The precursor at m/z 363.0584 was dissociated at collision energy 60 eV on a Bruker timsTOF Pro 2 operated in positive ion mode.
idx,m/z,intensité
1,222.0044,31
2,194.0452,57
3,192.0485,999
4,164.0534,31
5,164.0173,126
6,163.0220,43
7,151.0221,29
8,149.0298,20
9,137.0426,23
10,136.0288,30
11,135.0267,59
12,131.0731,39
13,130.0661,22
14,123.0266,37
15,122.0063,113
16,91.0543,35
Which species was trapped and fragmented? [M+H]+. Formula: C15H14N4O3S2. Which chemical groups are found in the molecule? amide; thioether; thiophene; pyrimidine. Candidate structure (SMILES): O=C(CSc1nc2sc3c(c2c(=O)[nH]1)CCCC3)Nc1ccon1.
